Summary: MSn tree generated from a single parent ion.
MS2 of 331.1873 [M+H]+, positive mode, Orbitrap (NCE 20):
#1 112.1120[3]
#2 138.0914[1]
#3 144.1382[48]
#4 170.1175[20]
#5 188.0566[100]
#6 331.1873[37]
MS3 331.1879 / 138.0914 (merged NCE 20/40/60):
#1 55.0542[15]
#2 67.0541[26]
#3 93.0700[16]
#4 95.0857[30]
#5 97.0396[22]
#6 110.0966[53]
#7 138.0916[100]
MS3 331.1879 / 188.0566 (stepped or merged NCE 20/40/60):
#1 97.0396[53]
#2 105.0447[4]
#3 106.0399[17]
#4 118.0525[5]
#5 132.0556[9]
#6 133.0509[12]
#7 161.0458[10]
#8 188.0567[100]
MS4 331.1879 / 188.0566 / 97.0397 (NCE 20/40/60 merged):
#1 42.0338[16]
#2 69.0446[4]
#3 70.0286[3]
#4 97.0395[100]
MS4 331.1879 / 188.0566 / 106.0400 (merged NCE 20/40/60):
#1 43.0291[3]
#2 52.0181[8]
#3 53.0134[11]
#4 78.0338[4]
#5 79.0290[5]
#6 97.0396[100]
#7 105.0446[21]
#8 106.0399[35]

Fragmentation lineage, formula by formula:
C16H23N6O2+, minus C8H11N5O gives C8H12NO+
C16H23N6O2+, minus C8H17NO gives C8H6N5O+, minus C4HN3 gives C4H5N2O+
Formula	C16H22N6O2
Smiles	COCC1(C)CCN(C(=O)Nc2cnn(-c3ncccn3)c2)CC1
